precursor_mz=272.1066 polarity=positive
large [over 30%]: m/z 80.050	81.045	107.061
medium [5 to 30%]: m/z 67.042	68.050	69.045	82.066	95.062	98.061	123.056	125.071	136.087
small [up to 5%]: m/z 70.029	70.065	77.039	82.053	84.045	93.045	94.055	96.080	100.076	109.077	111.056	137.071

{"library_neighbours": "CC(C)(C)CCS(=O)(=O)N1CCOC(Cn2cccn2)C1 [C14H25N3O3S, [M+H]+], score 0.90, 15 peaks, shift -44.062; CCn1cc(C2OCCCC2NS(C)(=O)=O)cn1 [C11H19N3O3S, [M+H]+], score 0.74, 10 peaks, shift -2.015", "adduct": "[M+H]+", "formula": "C11H17N3O3S", "fragments": "123.056 C6H7N2O+; 107.061 C6H7N2+; 81.045 C4H5N2+; 80.050 C5H6N+; 68.050 C4H6N+", "groups": "sulfonamide, morpholine, pyrazole", "smiles": "O=S(=O)(C1CC1)N1CCOC(Cn2cccn2)C1", "instrument": "Bruker timsTOF Pro 2", "collision_energy": "60 eV", "ccs": "152.6"}
